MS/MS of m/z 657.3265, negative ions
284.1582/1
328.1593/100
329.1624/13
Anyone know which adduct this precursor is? [2M-H]-. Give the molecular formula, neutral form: C16H27NO4S. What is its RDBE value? 4. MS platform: Bruker timsTOF Pro 2. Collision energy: 20 eV. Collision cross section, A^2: 245.8.
